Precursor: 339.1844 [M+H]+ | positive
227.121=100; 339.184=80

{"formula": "C16H26N4O2S", "precursor_ion": "C16H27N4O2S+", "smiles": "CC(C)c1noc(CN2CCCC(C(=O)N3CCSCC3)C2)n1", "instrument": "Orbitrap ID-X", "collision_energy": "NCE 20"}
